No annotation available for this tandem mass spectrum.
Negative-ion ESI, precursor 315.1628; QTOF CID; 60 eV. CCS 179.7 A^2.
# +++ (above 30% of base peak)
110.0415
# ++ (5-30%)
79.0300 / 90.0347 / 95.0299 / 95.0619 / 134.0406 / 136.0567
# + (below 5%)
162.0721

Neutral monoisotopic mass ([M-H]-): 315.1628 + 1.0073 = 316.1701 Da
Mass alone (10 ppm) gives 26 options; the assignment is C17H21FN4O, error +0.4 ppm, RDBE 9.
Here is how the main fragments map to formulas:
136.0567 C8H7FN-, loss of C9H13N3O
134.0406 C8H5FN-, loss of C9H15N3O
110.0415 C6H5FN-, loss of C11H15N3O
95.0299 C6H4F-, loss of C11H16N4O
90.0347 C6H4N-, loss of C11H16FN3O
Which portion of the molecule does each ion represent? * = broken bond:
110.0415 *Nc1ccc(F)cc1
95.0299 *c1ccc(F)cc1
90.0347 *Nc1ccc(*)cc1
Assigned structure Cc1[nH]nc(C(=O)N2CCC(Nc3ccc(F)cc3)CC2)c1C; molecular formula C17H21FN4O.
